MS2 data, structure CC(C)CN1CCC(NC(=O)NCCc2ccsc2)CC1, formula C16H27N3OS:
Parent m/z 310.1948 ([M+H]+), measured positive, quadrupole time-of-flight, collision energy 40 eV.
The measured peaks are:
{"ms2": [[84.081, 280, "C5H10N+"], [86.097, 33, "C5H12N+"], [98.097, 69, "C6H12N+"], [111.026, 76, "C6H7S+"], [125.120, 39, "C8H15N+"], [127.087, 48, "C6H11N2O+"], [140.144, 999, "C9H18N+"], [157.170, 24, "C9H21N2+"], [183.150, 194, "C10H19N2O+"]]}
CCS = 172.5
